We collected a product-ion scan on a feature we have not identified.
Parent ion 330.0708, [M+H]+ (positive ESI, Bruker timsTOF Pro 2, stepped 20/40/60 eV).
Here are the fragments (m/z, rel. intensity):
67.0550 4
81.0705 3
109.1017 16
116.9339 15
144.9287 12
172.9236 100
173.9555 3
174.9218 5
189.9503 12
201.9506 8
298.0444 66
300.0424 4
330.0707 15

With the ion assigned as [M+H]+, the free molecule has mass 330.0708 - 1.0073 = 329.0635.
The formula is C14H20BrNO3 (+2.6 ppm, RDBE 5).
Diagnostic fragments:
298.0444 C13H17BrNO2+, loss of methanol (CH4O)
189.9503 C5H5BrNO2+, loss of C9H16O
172.9236 C5H2BrO2+, loss of C9H19NO
116.9339 C3H2Br+, loss of C11H19NO3
109.1017 C8H13+, loss of C6H8BrNO3
Matched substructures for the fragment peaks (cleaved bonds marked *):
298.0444 *CCC1(CNC(=O)c2coc(Br)c2)CCCC1
189.9503 *NC(=O)c1coc(Br)c1
172.9236 *C(=O)c1coc(Br)c1
109.1017 *CCC1(C*)CCCC1
The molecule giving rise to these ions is COCCC1(CNC(=O)c2coc(Br)c2)CCCC1 (C14H20BrNO3).
